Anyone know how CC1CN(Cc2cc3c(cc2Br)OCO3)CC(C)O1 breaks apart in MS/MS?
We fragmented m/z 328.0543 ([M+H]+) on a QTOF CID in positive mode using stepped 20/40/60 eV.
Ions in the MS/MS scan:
strong (>30%): 212.9553 [C8H6BrO2+]
medium (5-30%): 75.0231 [C6H3+] 76.0309 [C6H4+] 78.0465 [C6H6+] 154.9492 [C6H4Br+] 328.0552 [C14H19BrNO3+]
weak (<5%): 77.0385 [C6H5+] 156.9648 [C6H6Br+] 182.9454 [C7H4BrO+]
Collision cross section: 163.4
